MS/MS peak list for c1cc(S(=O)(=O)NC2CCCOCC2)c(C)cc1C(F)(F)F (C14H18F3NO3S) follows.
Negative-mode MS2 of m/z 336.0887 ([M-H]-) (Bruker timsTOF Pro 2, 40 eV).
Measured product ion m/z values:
ProductMz: 154.0482; 159.0429; 174.0552; 200.0695; 214.0851; 223.0056; 238.0157; 336.0904
Relative: 668; 348; 999; 755; 398; 350; 485; 910
ion: -; C8H6F3-; -; -; -; C8H6F3O2S-; C8H7F3NO2S-; C14H17F3NO3S-
CCS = 170.6
